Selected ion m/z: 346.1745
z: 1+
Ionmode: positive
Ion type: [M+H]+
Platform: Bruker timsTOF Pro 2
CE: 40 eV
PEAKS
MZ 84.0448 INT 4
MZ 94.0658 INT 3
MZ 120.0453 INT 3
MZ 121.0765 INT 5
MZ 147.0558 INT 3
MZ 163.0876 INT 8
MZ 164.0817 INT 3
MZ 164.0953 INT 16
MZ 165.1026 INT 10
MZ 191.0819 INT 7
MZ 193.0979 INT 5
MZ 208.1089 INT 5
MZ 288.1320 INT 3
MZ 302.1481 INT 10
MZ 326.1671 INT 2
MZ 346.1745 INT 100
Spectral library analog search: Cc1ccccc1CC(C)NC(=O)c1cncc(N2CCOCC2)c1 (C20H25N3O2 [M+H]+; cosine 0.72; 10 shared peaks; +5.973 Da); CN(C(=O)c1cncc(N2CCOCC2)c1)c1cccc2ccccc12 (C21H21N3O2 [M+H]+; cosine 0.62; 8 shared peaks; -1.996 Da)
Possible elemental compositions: C16H22F3N3O2 (+2.4 ppm), C14H19N9O2 (+3.0 ppm), C14H27N5OS2 (+4.4 ppm), C16H28ClN3OS (+8.9 ppm), C14H30F2NO2PS (-8.9 ppm); 46 CHNOPSFCl formulas within 10 ppm
Molecular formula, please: C16H22F3N3O2
Proposed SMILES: CCC(CNC(=O)c1cncc(N2CCOCC2)c1)CC(F)(F)F
